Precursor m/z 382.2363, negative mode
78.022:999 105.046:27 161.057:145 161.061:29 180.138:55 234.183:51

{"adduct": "[M-H]-", "candidate_formulas": "C20H29N7O (+0.6 ppm), C17H38FN3OS2 (-1.2 ppm), C18H34N5O2P (-3.7 ppm), C19H34ClN5O (-4.2 ppm); 36 CHNOPSFCl formulas within 10 ppm", "formula": "C20H29N7O", "fragments": "180.138 C11H18NO-, 161.057 C6H5N6-", "smiles": "CC1(C(=O)NC2CC3(C2)CC(Nc2ccc4nnnn4n2)C3)CCCCCC1", "instrument": "Bruker timsTOF Pro 2", "collision_energy": "40 eV", "ccs": "207.3"}
